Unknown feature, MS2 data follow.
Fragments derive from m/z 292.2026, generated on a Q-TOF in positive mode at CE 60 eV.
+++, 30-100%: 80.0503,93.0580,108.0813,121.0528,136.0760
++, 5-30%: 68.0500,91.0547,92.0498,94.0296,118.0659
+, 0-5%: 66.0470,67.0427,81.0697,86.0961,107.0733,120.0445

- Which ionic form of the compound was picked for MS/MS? [M+H]+
- So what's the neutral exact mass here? 291.1947
- Assignment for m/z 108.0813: C7H10N+
- Give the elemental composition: C16H25N3O2
- Molecular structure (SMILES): c1c[nH]c(C(C)C)c1C(=O)N1CCNC(=O)C1CC(C)C
- Name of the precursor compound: 3-(2-methylpropyl)-4-[2-(propan-2-yl)-1H-pyrrole-3-carbonyl]piperazin-2-one
